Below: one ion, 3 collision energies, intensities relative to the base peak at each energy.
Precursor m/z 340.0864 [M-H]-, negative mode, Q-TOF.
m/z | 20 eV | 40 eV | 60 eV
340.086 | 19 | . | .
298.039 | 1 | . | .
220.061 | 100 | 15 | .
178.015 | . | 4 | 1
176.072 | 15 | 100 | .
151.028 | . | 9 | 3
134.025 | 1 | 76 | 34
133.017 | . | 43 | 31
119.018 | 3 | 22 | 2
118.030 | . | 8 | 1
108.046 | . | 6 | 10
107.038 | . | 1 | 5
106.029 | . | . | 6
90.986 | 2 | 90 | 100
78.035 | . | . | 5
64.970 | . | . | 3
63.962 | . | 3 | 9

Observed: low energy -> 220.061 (C11H10NO4-) base peak; high energy -> 90.986 (C2H3O2S-) base peak.
{"fragments": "220.061 C11H10NO4-; 176.072 C10H10NO2-; 134.025 C7H4NO2-; 133.017 C7H3NO2-; 119.018 C4H7O2S-; 108.046 C6H6NO-; 90.986 C2H3O2S-", "formula": "C15H19NO6S", "name": "3-(1,1-dioxo-1lambda6-thiolane-2-amido)-4-(propan-2-yloxy)benzoic acid", "smiles": "CC(C)Oc1ccc(C(=O)O)cc1NC(=O)C1CCCS1(=O)=O"}
